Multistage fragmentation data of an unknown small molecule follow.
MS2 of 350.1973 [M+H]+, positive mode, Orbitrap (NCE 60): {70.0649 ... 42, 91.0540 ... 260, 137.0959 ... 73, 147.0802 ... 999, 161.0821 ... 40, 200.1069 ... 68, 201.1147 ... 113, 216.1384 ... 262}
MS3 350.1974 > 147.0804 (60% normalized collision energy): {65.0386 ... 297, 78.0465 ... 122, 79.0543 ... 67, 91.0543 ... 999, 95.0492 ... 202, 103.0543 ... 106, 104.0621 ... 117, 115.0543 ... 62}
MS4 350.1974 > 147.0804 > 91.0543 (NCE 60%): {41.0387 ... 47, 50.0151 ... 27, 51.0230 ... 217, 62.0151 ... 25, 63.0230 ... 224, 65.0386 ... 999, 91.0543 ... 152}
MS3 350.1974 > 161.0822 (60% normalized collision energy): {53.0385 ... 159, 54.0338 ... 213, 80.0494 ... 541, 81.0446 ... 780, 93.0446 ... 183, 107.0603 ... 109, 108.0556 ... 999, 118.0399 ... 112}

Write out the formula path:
C20H24N5O+ -(C10H13N5)-> C10H11O+ -(C3H4O)-> C7H7+
C20H24N5O+ -(C12H15NO)-> C8H9N4+
FORMULA	C20H23N5O
SMILES	CC(C)c1ccc(C(=O)N2CCN(c3cccc4nncn34)CC2)cc1
NAME	1-[4-(propan-2-yl)benzoyl]-4-{[1,2,4]triazolo[4,3-a]pyridin-5-yl}piperazine
